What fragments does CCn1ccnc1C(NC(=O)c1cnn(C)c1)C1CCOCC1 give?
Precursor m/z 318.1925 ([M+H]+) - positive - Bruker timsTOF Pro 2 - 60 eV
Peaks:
strong (>30%): 81.0453 [C4H5N2+] 82.0531 [C4H6N2+] 109.0402 [C5H5N2O+] 119.0608 [C7H7N2+] 120.0687 [C7H8N2+] 133.0765 [C8H9N2+] 135.0921 [C8H11N2+] 147.0920 [C9H11N2+] 161.1077 [C10H13N2+] 163.1234 [C10H15N2+]
medium (5-30%): 95.0609 [C5H7N2+] 97.0768 [C5H9N2+] 106.0531 [C6H6N2+] 107.0612 [C6H7N2+] 109.0767 [C6H9N2+] 110.0842 [C6H10N2+] 132.0684 [C8H8N2+] 145.0764 [C9H9N2+] 148.0993 [C9H12N2+] 149.1070 [C9H13N2+]
CCS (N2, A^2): 180.6
